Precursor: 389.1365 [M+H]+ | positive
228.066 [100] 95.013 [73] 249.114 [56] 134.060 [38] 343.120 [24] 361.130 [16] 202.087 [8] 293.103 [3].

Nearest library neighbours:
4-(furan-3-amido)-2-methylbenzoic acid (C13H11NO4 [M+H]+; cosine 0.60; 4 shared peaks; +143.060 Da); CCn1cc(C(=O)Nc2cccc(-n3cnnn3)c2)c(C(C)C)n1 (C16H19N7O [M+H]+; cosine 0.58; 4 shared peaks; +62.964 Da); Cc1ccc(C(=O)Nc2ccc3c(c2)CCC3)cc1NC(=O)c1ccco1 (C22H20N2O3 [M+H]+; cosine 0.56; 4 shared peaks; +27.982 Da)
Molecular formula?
C20H16N6O3
Hydrogen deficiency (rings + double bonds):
16
Which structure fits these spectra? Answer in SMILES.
Cc1ccc(C(=O)Nc2cccc(-n3cnnn3)c2)cc1NC(=O)c1ccco1
What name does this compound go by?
N-(2-methyl-5-{[3-(1H-1,2,3,4-tetrazol-1-yl)phenyl]carbamoyl}phenyl)furan-2-carboxamide
MS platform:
Bruker timsTOF Pro 2
Which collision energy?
20 eV
CCS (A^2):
187.7
